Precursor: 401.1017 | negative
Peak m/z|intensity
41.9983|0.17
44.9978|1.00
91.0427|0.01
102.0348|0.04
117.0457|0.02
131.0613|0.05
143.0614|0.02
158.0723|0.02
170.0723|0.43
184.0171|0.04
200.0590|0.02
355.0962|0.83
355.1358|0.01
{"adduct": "[M+HCOO]-", "candidate_formulas": "C18H17ClN4O2 (-1.4 ppm), C10H19Cl2FN8O (-2.2 ppm), C13H17ClF4N4O (+2.2 ppm), C12H17F4N4O2P (+2.7 ppm), C15H17F5O4 (-3.4 ppm); 52 CHNOPSFCl formulas within 5 ppm", "formula": "C18H17ClN4O2", "fragments": "355.0962 C18H16ClN4O2-, 184.0171 C8H7ClNO2-, 170.0723 C10H8N3-, 102.0348 C7H4N-, 41.9983 CNO-", "smiles": "COc1cc(Cl)cc(C(=O)NCCc2cnn(-c3ccccc3)n2)c1", "instrument": "Orbitrap ID-X, MSn scans merged into one pseudo-MS2", "collision_energy": "stepped or merged NCE 15/20/40/60"}
